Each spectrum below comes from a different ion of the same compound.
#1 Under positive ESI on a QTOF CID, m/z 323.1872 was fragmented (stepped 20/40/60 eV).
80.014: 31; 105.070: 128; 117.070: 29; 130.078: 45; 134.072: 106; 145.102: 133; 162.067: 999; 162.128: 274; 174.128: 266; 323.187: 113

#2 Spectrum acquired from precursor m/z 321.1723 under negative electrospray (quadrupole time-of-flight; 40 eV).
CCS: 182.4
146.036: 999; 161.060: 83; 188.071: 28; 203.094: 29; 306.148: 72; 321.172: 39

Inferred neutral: 322.1799 from 323.1872 as [M+H]+, 322.1796 from 321.1723 as [M-H]-
Formula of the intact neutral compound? C19H22N4O
Peak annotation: from the [M-H]- precursor, 306.148 C18H18N4O-, 161.060 C8H7N3O-, 146.036 C7H4N3O-
Substance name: 1-({5-methoxy-3H-imidazo[4,5-b]pyridin-2-yl}methyl)-3-(3-methylphenyl)pyrrolidine
Structural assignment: N1(Cc2nc3ccc(OC)nc3[nH]2)CCC(c2cccc(C)c2)C1
